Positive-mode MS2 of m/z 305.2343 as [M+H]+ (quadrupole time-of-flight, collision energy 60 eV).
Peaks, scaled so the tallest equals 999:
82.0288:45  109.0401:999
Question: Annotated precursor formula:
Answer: C17H29N4O+
Question: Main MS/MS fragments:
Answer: 109.0401 C5H5N2O+; 82.0288 C4H4NO+
Question: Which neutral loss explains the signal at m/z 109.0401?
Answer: C12H24N2
Question: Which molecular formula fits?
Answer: C17H28N4O
Question: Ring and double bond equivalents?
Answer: 6
Question: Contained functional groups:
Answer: amide; tertiary amine; piperidine; piperazine; pyrazole
Question: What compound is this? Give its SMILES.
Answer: Cc1c(C(=O)N2CCN3CCCCC3C2)cnn1C(C)(C)C
